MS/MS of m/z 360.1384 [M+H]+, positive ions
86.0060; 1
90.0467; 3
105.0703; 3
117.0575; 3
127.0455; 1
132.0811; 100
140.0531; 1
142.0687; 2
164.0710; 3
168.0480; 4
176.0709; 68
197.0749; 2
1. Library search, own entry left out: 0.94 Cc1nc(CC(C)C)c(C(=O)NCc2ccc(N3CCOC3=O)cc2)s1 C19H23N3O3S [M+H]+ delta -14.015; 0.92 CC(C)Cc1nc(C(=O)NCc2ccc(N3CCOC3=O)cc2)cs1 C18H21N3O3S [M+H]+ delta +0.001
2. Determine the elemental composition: C18H21N3O3S
3. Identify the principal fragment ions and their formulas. 176.0709 C10H10NO2+, 168.0480 C8H10NOS+, 164.0710 C9H10NO2+, 132.0811 C9H10N+, 90.0467 C7H6+
4. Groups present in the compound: amide; carbamate; benzene ring; thiazole
5. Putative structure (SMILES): CC(C)(C)c1ncc(C(=O)NCc2ccc(N3CCOC3=O)cc2)s1
6. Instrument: Bruker timsTOF Pro 2
7. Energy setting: 40 eV
8. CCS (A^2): 178.7
